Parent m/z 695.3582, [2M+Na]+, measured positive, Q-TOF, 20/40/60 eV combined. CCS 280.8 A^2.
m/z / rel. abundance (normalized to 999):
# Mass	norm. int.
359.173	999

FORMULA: C21H24N2O2
FRAGMENTS: 359.173 C21H24N2NaO2+
